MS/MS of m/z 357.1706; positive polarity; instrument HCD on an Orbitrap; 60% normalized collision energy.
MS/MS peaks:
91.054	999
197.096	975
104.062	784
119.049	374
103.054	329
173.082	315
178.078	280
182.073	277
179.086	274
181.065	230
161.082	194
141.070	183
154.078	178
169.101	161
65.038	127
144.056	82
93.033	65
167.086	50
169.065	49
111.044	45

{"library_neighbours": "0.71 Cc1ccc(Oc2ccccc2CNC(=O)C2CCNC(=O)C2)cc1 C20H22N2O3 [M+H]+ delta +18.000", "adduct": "[M+H]+", "formula": "C22H20N4O", "smiles": "Nc1ccc2ncnc(NCCc3ccc(Oc4ccccc4)cc3)c2c1"}
